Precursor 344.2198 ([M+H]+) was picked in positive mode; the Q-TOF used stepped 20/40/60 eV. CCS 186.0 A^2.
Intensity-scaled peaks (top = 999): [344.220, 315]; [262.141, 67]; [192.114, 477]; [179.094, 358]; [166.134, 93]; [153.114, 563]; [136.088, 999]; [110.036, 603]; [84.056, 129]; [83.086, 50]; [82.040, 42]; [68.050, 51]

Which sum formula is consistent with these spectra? C17H25N7O. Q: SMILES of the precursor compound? Cc1nc2n(n1)CCCC2NC(=O)Nc1ccnn1C1CCCCC1.
